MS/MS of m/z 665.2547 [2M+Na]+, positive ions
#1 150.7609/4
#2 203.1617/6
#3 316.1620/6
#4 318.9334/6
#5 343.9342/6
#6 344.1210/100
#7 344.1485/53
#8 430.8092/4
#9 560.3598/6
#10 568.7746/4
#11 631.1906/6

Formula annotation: C15H19N3O5
Formula, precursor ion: C30H38N6NaO10+
Major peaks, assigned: 344.1210 C15H19N3NaO5+
MS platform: Bruker timsTOF Pro 2
CE: 20 eV
CCS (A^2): 242.3
